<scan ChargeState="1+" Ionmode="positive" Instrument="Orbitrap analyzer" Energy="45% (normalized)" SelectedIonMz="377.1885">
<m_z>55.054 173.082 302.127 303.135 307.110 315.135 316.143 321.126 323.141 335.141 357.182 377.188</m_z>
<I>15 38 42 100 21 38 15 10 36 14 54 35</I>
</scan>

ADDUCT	[M+H]+
FORMULA	C21H21FN6
FRAGMENTS	357.182 C21H21N6+; 315.135 C18H15N6+; 303.135 C17H15N6+; 302.127 C17H14N6+; 173.082 C9H9N4+
NEUTRAL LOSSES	FH (hydrogen fluoride) to 357.182
RDBE	14
SMILES	c1cc(Nc2cc3c(ncn3CC3CC3)c(C)c2F)ncc1-c1cn(C)cn1
